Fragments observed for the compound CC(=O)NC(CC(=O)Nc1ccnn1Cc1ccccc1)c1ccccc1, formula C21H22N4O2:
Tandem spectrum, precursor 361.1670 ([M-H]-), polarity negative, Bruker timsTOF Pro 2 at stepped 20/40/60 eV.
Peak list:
81.0336 12; 128.0729 11; 131.0614 2; 172.0891 61; 188.0714 4; 302.1296 7; 319.1557 16; 361.1663 100
